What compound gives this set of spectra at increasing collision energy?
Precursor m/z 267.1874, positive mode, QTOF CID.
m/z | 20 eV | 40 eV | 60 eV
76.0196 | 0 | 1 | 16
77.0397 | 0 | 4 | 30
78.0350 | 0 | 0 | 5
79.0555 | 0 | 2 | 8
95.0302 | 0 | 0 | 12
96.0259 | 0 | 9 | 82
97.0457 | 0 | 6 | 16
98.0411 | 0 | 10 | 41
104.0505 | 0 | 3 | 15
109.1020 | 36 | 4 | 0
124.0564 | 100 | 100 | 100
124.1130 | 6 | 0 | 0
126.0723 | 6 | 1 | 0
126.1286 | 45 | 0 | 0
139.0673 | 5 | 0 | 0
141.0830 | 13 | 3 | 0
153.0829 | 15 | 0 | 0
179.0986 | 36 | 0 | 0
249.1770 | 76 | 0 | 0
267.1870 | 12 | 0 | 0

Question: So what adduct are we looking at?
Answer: [M+H]+
Question: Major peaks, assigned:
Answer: 249.1770 C15H22FN2+, 179.0986 C10H12FN2+, 153.0829 C8H10FN2+, 141.0830 C7H10FN2+, 126.1286 C8H16N+, 124.0564 C7H7FN+, 109.1020 C8H13+, 98.0411 C5H5FN+
Question: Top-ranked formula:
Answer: C15H23FN2O
Question: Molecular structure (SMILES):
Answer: CC(NCC1(C(O)C(C)C)CC1)c1cncc(F)c1
